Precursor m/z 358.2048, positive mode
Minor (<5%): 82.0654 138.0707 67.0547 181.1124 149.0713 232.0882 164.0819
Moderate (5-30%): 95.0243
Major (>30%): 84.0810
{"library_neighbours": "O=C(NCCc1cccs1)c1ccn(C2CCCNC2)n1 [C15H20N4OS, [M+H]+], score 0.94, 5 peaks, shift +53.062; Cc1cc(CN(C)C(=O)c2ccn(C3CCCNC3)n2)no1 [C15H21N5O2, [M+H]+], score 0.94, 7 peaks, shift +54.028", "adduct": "[M+H]+", "formula": "C19H24FN5O", "fragments": "138.0707 C8H9FN+; 95.0243 C4H3N2O+; 84.0810 C5H10N+; 82.0654 C5H8N+", "diagnostic_ions": "84.0810 = tetrahydropyridinium (piperidine type)", "smiles": "O=C(c1ccn(C2CCCNC2)n1)N1CCN(c2ccc(F)cc2)CC1", "instrument": "Bruker timsTOF Pro 2", "collision_energy": "60 eV", "ccs": "191.4"}
